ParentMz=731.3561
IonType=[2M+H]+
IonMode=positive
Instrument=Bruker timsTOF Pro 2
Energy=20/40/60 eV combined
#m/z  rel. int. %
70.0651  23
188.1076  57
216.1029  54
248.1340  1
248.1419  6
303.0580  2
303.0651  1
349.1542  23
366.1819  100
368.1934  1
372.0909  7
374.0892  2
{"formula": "C21H23N3O3", "precursor_ion": "C42H47N6O6+", "groups": "amide; benzene ring; pyrrolidine", "smiles": "NC(=O)c1ccc(CNC(=O)C2CCCN2C(=O)Cc2ccccc2)cc1"}
